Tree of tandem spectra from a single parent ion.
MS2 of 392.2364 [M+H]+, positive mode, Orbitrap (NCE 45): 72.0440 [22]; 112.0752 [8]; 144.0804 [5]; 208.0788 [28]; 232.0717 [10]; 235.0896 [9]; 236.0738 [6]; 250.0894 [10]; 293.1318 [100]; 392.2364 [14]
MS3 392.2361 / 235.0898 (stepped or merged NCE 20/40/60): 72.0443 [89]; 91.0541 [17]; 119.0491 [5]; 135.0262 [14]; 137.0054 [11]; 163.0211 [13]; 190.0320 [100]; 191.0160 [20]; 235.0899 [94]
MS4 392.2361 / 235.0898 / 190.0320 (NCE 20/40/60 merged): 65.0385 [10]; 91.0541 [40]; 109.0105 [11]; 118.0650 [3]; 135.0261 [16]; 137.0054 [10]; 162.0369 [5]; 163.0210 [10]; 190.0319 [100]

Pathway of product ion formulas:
C21H34N3O2S+, minus C9H19NO gives C12H15N2OS+, minus C2H7N gives C10H8NOS+
{"formula": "C21H33N3O2S", "smiles": "CC1CCN(CCCNC(=O)C2CCc3sc(C(=O)N(C)C)cc3C2)CC1", "name": "N2,N2-DIMETHYL-N5-[3-(4-METHYLPIPERIDIN-1-YL)PROPYL]-4,5,6,7-TETRAHYDRO-1-BENZOTHIOPHENE-2,5-DICARBOXAMIDE"}
